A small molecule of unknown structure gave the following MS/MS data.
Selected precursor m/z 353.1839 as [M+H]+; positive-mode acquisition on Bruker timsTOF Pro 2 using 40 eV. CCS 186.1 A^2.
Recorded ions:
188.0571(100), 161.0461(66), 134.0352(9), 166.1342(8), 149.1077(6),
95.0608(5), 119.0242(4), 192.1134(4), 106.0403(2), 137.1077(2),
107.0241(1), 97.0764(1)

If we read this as [M+H]+, the neutral should be 353.1839 - 1.0073 = 352.1766 Da.
formula_candidates=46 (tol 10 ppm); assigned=C17H20N8O; error=+1.7 ppm; rdbe=12
Consistent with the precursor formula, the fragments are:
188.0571 C8H6N5O+, loss of C9H15N3
166.1342 C9H16N3+, loss of C8H5N5O
149.1077 C9H13N2+, loss of C8H8N6O
134.0352 C6H4N3O+, loss of C11H17N5
95.0608 C5H7N2+, loss of C12H14N6O
Putative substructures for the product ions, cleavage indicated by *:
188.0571 *C(=O)Nc1ccc(-n2nccn2)nc1
166.1342 *N1CCC(Cc2cnn(C)c2)C1
149.1077 *CCC(C*)Cc1cnn(C)c1
95.0608 *Cc1cnn(C)c1
Formula C17H20N8O - structure Cn1cc(CC2CCN(C(=O)Nc3ccc(-n4nccn4)nc3)C2)cn1.
